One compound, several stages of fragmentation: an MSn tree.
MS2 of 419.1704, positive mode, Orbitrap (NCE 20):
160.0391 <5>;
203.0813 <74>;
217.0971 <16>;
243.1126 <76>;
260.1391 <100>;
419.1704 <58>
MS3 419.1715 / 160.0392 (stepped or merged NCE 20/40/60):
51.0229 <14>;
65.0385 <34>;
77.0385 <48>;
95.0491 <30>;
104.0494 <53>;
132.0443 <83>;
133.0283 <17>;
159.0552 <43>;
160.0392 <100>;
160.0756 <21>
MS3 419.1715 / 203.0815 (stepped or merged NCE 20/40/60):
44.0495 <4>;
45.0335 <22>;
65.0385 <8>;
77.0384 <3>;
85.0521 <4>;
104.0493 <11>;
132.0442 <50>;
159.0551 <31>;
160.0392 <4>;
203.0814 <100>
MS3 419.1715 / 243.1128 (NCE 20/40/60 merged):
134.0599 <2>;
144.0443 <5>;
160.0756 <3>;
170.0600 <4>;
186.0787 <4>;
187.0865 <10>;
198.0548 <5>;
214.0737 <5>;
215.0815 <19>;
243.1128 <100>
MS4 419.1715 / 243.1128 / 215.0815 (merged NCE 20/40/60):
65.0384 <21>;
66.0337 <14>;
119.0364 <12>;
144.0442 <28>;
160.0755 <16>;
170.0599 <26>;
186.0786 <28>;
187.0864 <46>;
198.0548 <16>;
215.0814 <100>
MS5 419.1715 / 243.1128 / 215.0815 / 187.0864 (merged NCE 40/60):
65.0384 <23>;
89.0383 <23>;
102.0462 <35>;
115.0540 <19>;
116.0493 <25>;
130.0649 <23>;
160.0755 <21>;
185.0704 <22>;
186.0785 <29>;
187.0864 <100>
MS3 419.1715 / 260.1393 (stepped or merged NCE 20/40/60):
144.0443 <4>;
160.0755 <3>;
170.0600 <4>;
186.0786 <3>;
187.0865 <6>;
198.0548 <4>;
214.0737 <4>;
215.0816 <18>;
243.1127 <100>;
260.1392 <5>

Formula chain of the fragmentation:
C23H23N4O4+, minus C14H17N3O2 gives C9H6NO2+
C23H23N4O4+, minus C12H12N2O2 gives C11H11N2O2+
C23H23N4O4+, minus C9H8N2O2 gives C14H15N2O2+, minus C2H4 gives C12H11N2O2+, minus CO gives C11H11N2O+
C23H23N4O4+, minus C9H5NO2 gives C14H18N3O2+
Question: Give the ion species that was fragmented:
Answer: [M+H]+
Question: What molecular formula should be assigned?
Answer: C23H22N4O4
Question: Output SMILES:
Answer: CCOc1ccc(-c2ccc(=O)n(CCNC(=O)Cc3noc4ccccc34)n2)cc1
